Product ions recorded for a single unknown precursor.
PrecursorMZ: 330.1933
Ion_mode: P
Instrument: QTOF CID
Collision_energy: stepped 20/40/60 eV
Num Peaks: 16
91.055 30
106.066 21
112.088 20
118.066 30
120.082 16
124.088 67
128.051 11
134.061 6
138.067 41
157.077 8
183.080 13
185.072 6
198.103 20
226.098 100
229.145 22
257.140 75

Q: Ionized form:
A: [M+H]+
Q: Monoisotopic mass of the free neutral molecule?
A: 329.1852
Q: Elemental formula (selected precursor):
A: C17H24N5O2+
Q: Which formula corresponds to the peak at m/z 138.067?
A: C6H8N3O+
Q: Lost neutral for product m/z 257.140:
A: C3H7NO
Q: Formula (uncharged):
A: C17H23N5O2
Q: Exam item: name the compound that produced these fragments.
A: N-{[2-({[(1,3-dimethyl-1H-pyrazol-5-yl)carbamoyl]methyl}amino)phenyl]methyl}-N-methylacetamide
Q: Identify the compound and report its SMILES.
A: CC(=O)N(C)Cc1ccccc1NCC(=O)Nc1cc(C)nn1C
